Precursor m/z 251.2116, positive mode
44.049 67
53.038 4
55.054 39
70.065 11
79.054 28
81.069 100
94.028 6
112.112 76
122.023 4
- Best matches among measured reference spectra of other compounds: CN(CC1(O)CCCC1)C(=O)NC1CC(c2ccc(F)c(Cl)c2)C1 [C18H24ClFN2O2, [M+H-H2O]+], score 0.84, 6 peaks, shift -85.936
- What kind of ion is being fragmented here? [M+H-H2O]+
- So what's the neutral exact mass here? 268.2151
- Best-fit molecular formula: C15H28N2O2
- Output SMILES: CN(CC1(O)CCCC1)C(=O)NC1CCCCCC1
- MS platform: Orbitrap ID-X
- CE: NCE 60%
